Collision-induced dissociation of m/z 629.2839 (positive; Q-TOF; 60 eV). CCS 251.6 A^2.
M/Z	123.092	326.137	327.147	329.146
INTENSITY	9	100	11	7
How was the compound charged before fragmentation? [2M+Na]+. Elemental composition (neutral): C17H21NO4. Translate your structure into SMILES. COc1cc(C(=O)NC2(C)CC=CCC2)cc2c1OCCO2.
